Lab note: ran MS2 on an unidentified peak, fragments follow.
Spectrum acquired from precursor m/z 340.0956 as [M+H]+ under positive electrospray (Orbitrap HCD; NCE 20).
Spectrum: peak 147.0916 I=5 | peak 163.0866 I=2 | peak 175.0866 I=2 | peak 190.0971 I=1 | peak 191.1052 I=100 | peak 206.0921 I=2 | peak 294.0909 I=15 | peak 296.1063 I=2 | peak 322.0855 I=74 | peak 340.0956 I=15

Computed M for [M+H]+: 340.0956 - 1.0073 = 339.0883
Of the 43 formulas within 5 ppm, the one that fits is C14H17N3O5S (-1.7 ppm, RDBE 8).
Fragments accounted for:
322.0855 C14H16N3O4S+, loss of water (H2O)
294.0909 C13H16N3O3S+, loss of formic acid (or H2O + CO) (CH2O2)
191.1052 C10H13N3O+, loss of C4H5O4S
147.0916 C9H11N2+, loss of C5H7NO5S
Pieces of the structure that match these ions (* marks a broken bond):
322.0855 *C(=O)c1cn(C)nc1C1CCCN(S(=O)(=O)c2ccoc2)C1
294.0909 *c1cn(C)nc1C1CCCN(S(=O)(=O)c2ccoc2)C1
191.1052 *C(=O)c1cn(C)nc1C1CCCN(*)C1
We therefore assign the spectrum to Cn1cc(C(=O)O)c(C2CCCN(S(=O)(=O)c3ccoc3)C2)n1, a compound of formula C14H17N3O5S.
